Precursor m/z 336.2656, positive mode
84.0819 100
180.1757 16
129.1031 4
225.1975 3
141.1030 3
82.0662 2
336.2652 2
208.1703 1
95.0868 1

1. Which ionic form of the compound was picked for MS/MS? [M+H]+
2. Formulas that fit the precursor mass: C17H38NO3P (-1.8 ppm), C19H33N3O2 (+3.1 ppm), C14H31F2N7 (-7.7 ppm), C12H30FN9O (+7.7 ppm); 10 CHNOPSFCl formulas within 10 ppm
3. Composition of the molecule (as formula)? C19H33N3O2
4. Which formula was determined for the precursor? C19H34N3O2+
5. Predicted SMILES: C1(CC2CCCCC2)CCCN1CC(=O)NC1CCCCNC1=O
6. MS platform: Bruker timsTOF Pro 2
7. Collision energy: 40 eV
8. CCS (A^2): 192.4
